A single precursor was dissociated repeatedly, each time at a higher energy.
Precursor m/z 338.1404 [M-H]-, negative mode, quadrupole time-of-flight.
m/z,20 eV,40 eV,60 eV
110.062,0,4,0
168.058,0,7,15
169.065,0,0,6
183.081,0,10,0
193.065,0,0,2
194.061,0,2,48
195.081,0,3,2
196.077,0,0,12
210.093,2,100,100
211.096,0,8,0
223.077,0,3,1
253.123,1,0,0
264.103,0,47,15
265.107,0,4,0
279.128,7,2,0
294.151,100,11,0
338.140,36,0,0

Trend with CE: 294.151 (C19H20NO2-) dominant early, 210.093 (C14H12NO-) dominant late.
MS2 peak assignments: 294.151 C19H20NO2-; 264.103 C17H14NO2-; 210.093 C14H12NO-; 196.077 C13H10NO-; 194.061 C13H8NO-; 183.081 C13H11O-; 168.058 C12H8O-
Identify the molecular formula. C20H21NO4
Output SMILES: COc1ccccc1-c1ccc(C(C)NC(=O)C2(C(=O)O)CC2)cc1
